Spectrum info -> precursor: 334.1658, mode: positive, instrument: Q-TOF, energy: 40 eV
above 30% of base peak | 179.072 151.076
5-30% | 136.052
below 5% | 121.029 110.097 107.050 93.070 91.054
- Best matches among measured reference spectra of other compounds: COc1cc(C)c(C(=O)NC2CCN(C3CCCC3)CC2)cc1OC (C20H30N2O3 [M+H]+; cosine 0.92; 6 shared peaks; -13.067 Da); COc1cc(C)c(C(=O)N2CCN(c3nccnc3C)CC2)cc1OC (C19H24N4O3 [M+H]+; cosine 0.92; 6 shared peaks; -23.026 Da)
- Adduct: [M+H]+
- what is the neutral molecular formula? C18H23NO5
- Main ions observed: 179.072 C10H11O3+, 151.076 C9H11O2+, 136.052 C8H8O2+
- For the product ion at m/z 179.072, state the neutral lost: C8H13NO2
- Present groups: carboxylic acid, amide, methoxy, benzene ring, pyrrolidine
- In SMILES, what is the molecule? COc1cc(C)c(C(=O)N2CC3CCCC3(C(=O)O)C2)cc1OC
